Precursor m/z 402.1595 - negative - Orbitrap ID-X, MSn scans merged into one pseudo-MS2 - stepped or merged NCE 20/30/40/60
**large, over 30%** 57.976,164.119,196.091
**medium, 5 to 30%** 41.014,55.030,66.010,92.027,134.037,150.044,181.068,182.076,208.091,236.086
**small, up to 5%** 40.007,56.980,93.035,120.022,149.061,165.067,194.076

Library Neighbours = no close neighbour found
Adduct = [M-H]-
Formula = C19H25N5O3S
Precursor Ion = C19H24N5O3S-
Fragments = 196.091 C9H14N3S-, 164.119 C9H14N3-, 57.976 CNS-
Name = 2-[(5-cyclohexyl-4-methyl-4H-1,2,4-triazol-3-yl)sulfanyl]-N'-(4-methoxybenzoyl)acetohydrazide
Smiles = COc1ccc(C(=O)NNC(=O)CSc2nnc(C3CCCCC3)n2C)cc1
